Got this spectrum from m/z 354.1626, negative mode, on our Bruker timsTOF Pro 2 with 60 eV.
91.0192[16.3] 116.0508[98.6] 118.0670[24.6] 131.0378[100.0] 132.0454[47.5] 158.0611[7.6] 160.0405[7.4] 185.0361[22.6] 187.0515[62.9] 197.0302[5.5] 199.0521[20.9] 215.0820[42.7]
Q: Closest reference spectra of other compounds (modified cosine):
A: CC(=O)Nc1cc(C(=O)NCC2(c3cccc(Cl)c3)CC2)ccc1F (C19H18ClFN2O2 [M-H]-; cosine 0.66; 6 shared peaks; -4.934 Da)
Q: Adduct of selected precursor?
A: [M-H]-
Q: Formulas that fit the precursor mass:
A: C20H22FN3O2 (+0.8 ppm), C13H30N3O4PS (+1.2 ppm), C13H19F2N9O (+5.1 ppm); 44 CHNOPSFCl formulas within 10 ppm
Q: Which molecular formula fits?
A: C20H22FN3O2
Q: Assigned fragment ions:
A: 215.0820 C12H11N2O2-; 199.0521 C11H7N2O2-; 187.0515 C10H7N2O2-; 160.0405 C9H6NO2-; 158.0611 C10H8NO-; 132.0454 C8H6NO-; 131.0378 C8H5NO-; 116.0508 C8H6N-
Q: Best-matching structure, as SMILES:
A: CC(=O)Nc1cc(C(=O)NCC(C)N2CCc3ccccc32)ccc1F
